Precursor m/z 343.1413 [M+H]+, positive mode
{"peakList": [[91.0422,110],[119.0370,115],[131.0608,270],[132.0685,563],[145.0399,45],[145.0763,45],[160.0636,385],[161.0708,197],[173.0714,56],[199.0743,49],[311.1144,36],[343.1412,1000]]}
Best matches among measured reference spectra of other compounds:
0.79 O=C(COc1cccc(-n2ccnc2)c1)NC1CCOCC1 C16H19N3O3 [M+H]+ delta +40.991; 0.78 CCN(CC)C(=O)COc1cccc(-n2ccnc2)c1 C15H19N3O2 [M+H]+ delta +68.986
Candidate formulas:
C14H27FO4S2 (+1.6 ppm), C17H18N4O4 (+3.6 ppm), C19H25Cl2F (+6.7 ppm); 67 CHNOPSFCl formulas within 10 ppm
Give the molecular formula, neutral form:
C17H18N4O4
Looking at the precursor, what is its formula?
C17H19N4O4+
What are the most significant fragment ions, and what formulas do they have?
311.1144 C16H15N4O3+, 173.0714 C10H9N2O+, 161.0708 C9H9N2O+, 160.0636 C9H8N2O+, 145.0763 C9H9N2+, 145.0399 C8H5N2O+, 132.0685 C8H8N2+, 131.0608 C8H7N2+
What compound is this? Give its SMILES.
COC1(c2nnc(COc3cc4cnccc4nc3C)o2)CCOC1
Instrument:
Bruker timsTOF Pro 2
CE:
20/40/60 eV combined
Collision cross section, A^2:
183.4
